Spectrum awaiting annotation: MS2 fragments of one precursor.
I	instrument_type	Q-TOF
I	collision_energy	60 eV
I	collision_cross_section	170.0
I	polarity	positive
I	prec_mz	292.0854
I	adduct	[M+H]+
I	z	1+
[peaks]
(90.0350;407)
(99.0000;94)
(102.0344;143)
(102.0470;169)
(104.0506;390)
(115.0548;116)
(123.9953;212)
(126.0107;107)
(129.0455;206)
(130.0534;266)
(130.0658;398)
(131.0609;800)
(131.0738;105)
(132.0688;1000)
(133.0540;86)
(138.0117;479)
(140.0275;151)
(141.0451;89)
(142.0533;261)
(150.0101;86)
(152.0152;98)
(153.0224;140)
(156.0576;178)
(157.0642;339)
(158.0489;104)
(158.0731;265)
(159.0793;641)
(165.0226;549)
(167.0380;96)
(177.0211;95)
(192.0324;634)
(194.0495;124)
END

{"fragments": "194.0495 C9H9ClN3+; 192.0324 C9H7ClN3+; 142.0533 C9H6N2+; 140.0275 C7H7ClN+; 138.0117 C7H5ClN+; 126.0107 C6H5ClN+; 123.9953 C6H3ClN+; 90.0350 C6H4N+", "formula": "C14H14ClN3O2", "smiles": "Clc1ccc(NC(=O)C2CCOC2)c(-n2cccn2)c1"}
